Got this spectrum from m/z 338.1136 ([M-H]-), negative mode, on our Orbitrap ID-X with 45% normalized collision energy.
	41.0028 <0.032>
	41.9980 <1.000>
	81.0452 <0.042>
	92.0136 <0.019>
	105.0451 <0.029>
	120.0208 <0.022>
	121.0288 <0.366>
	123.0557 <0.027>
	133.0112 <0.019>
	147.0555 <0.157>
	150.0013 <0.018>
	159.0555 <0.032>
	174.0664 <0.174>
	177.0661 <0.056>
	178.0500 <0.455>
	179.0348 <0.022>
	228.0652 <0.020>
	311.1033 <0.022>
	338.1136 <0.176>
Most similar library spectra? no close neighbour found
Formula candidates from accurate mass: C19H18FN3S (+1.0 ppm), C11H14FN9O3 (+1.5 ppm), C18H17N3O4 (-3.0 ppm); 31 CHNOPSFCl formulas within 5 ppm
Neutral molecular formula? C18H17N3O4
Major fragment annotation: 178.0500 C9H8NO3-; 121.0288 C7H5O2-; 41.9980 CNO-
Which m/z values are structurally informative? 41.9980 = cyanate
From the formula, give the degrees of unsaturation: 12
Functional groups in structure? ester; amide; methoxy; benzene ring; furan; pyrazole
Molecular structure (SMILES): COC(=O)c1ccc(C(=O)NCc2ccc(-c3ccnn3C)o2)cc1
